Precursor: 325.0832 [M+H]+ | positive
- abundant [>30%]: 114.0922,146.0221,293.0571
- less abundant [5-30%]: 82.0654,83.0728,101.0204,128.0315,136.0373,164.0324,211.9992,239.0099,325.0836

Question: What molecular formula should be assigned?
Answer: C12H15F3N2O3S
Question: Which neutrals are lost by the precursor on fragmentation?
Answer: CH4O (methanol) to 293.0571
Question: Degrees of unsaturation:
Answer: 5
Question: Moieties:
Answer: methoxy; sulfonamide; pyridine; pyrrolidine; trifluoromethyl
Question: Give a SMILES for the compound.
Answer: COCC1CCCN1S(=O)(=O)c1ccc(C(F)(F)F)nc1
Question: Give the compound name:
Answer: 5-{[2-(methoxymethyl)pyrrolidin-1-yl]sulfonyl}-2-(trifluoromethyl)pyridine
Question: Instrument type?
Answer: Bruker timsTOF Pro 2
Question: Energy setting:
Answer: stepped 20/40/60 eV
Question: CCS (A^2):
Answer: 163.7
